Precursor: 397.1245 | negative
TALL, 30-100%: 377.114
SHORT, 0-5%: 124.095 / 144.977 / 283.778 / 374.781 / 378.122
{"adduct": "[M-H]-", "formula": "C21H20ClFN4O", "fragments": "378.122 C21H19ClN4O-, 377.114 C21H18ClN4O-", "groups": "amide, benzene ring, aryl fluoride, aryl chloride", "smiles": "O=C(Cc1c(F)cccc1Cl)Nc1cccc(-c2nnc3n2CCCCC3)c1", "instrument": "Bruker timsTOF Pro 2", "collision_energy": "20 eV", "ccs": "210.7"}
